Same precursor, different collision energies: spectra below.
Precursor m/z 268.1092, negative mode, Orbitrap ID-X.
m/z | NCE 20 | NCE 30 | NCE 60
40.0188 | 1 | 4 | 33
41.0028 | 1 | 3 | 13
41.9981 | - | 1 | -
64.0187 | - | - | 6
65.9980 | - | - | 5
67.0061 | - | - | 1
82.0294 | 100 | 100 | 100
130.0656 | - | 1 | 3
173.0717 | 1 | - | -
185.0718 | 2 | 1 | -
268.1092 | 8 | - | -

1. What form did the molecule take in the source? [M-H]-
2. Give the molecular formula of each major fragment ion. 82.0294 C4H4NO-; 41.0028 C2HO-; 40.0188 C2H2N-
3. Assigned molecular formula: C15H15N3O2
4. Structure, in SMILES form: Cc1ccc2[nH]c(C(=O)NCc3cc(C)on3)cc2c1
